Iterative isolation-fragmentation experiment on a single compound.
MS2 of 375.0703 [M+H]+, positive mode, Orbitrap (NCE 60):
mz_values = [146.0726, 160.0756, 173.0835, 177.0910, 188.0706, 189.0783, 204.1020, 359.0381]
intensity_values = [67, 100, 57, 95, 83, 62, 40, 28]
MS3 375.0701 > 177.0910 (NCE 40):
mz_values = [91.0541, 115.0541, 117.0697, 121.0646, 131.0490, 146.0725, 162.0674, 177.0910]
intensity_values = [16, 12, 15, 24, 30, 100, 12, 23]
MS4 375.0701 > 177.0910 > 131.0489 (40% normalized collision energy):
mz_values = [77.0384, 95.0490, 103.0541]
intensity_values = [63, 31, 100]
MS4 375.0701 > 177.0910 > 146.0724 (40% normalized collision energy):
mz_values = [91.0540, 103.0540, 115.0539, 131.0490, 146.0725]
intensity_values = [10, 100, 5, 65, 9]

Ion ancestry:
C18H20BrN2O2+ -(C7H7BrN2)-> C11H13O2+ -(C2H6O)-> C9H7O+
C18H20BrN2O2+ -(C7H7BrN2)-> C11H13O2+ -(CH3O)-> C10H10O+
formula: C18H19BrN2O2
smiles: COc1cc2c(cc1OC)C(c1ccc(Br)cc1)=NNC(C)C2
